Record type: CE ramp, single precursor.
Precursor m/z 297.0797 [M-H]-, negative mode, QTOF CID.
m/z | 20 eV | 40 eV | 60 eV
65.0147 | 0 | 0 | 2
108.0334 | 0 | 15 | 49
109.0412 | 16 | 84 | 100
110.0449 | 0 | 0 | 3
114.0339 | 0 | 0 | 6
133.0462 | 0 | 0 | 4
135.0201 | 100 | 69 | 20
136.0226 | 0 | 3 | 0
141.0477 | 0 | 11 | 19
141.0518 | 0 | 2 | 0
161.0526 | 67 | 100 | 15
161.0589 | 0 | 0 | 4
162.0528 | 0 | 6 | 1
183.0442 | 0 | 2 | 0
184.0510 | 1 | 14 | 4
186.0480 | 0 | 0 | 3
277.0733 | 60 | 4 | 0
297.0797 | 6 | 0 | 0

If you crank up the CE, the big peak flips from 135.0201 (C6H3N2O2-) to 109.0412 (C5H5N2O-).
{"formula": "C15H11FN4O2", "smiles": "O=C(Nc1ccncc1O)c1c[nH]nc1-c1ccccc1F", "name": "3-(2-fluorophenyl)-N-(3-hydroxypyridin-4-yl)-1H-pyrazole-4-carboxamide"}
